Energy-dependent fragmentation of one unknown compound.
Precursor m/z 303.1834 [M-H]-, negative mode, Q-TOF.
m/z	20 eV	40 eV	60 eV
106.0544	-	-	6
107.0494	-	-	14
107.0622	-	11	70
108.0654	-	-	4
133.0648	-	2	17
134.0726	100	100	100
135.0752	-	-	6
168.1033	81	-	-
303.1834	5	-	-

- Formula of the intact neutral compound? C16H24N4O2
- Putative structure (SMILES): c1nc(C2CC2)ncc1NC(=O)NCC1(O)CCCCCC1
